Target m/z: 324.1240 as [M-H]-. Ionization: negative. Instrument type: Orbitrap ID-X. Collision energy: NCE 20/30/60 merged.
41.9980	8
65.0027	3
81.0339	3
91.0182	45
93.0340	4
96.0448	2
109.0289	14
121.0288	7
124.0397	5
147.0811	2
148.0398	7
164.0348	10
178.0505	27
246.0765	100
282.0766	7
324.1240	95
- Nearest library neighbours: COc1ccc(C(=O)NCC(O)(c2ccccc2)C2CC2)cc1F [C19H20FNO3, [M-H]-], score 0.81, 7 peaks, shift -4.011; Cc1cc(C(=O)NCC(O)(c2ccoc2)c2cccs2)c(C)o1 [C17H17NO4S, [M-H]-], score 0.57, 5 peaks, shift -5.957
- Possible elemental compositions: C17H21F2NOS (+0.3 ppm), C19H19NO4 (-0.4 ppm), C13H20N5O3P (+2.8 ppm), C12H21F6NS (+4.3 ppm); 24 CHNOPSFCl formulas within 5 ppm
- Formula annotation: C19H19NO4
- Annotate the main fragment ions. 246.0765 C13H12NO4-; 178.0505 C9H8NO3-; 164.0348 C8H6NO3-; 109.0289 C6H5O2-; 91.0182 C6H3O-
- What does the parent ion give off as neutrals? C6H6 (benzene) to 246.0765
- Translate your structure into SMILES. c1cc(C(=O)NCC(O)(c2ccccc2)C2CC2)cc2c1OCO2
